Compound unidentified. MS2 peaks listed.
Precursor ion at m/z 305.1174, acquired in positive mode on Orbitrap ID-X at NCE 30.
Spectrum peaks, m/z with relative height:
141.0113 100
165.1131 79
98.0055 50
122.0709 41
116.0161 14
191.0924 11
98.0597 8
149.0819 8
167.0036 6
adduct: [M+H]+
neutral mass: 304.1106
precursor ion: C13H17N6OS+
formula: C13H16N6OS
groups: aniline nitrogen, urea, piperazine, thiazole, pyrimidine
smiles: O=C(NCc1nccs1)N1CCN(c2ncccn2)CC1
